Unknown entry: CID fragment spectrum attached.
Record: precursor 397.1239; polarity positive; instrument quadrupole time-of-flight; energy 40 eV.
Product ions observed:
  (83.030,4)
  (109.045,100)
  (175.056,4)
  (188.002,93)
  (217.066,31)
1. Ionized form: [M+H]+
2. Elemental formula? C18H21FN2O5S
3. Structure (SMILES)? Cc1oc(S(N)(=O)=O)cc1C(=O)N(Cc1cccc(F)c1)CC1CCCO1
